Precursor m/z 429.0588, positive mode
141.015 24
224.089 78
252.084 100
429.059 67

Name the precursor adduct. [M+H]+
Formula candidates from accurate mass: C13H14F2N2O12 (+0.1 ppm), C19H16Cl2F2N2O3 (+2.1 ppm), C17H18Cl2N4O3S (+9.0 ppm); 330 CHNOPSFCl formulas within 10 ppm
Formula: C19H16Cl2F2N2O3
Ion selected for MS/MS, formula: C19H17Cl2F2N2O3+
Which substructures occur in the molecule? amide, phenol, benzene ring, piperidine, aryl fluoride, aryl chloride
Elucidated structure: Fc1cc(F)ccc1C(=O)N1CCC(C(=O)Nc2cc(Cl)c(O)c(Cl)c2)CC1
Which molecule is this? N-(3,5-dichloro-4-hydroxyphenyl)-1-(2,4-difluorobenzoyl)piperidine-4-carboxamide
Which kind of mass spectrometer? Bruker timsTOF Pro 2
Energy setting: 20 eV
CCS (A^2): 198.2
